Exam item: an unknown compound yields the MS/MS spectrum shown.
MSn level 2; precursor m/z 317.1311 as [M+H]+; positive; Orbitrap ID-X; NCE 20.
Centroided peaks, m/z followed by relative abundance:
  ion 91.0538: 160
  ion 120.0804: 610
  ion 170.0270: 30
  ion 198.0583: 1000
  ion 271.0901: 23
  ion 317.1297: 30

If [M+H]+ is correct, the neutral compound is 317.1311 - 1.0073 = 316.1238 Da.
Of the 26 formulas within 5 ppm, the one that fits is C17H20N2O2S (-2.3 ppm, RDBE 9).
Main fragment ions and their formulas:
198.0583 C9H12NO2S+, loss of C8H9N
170.0270 C7H8NO2S+, loss of C10H13N
120.0804 C8H10N+, loss of C9H11NO2S
91.0538 C7H7+, loss of C10H14N2O2S; benzyl/tropylium
Interpreted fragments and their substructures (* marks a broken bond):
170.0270 *c1sc(N)c(C(=O)OCC)c1*
91.0538 *Cc1ccccc1
Thus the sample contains Tinoridine (C17H20N2O2S), drawn as CCOC(=O)c1c(N)sc2c1CCN(Cc1ccccc1)C2.
